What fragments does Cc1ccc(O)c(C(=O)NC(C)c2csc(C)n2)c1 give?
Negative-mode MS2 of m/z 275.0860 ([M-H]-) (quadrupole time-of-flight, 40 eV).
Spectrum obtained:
m/z  height  label
242.1033  6
241.0956  4
199.0870  24
176.0722  13  C10H10NO2-
150.0553  30  C8H8NO2-
149.0591  5  C9H9O2-
141.0485  25  C6H9N2S-
132.0453  63  C8H6NO-
107.0619  68
107.0506  100  C7H7O-
106.0428  10  C7H6O-
105.0384  4
105.0347  16  C7H5O-
98.0067  3  C4H4NS-
77.0407  3  C6H5-
73.0118  9
CCS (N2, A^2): 170.0
